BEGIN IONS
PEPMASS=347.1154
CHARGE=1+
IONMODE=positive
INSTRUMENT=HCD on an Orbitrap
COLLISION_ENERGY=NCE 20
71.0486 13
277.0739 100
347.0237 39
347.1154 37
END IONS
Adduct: [M+H]+
Formula: C18H19ClN2O3
Fragments: 277.0739 C14H14ClN2O2+; 71.0486 C4H7O+
